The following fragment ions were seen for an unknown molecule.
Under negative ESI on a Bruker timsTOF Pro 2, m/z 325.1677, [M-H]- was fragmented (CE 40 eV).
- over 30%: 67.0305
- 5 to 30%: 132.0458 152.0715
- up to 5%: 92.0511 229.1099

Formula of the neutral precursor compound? C18H22N4O2
Structure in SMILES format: O=C(CNC(=O)C1CCCC1)Nc1ccc(Cn2cccn2)cc1
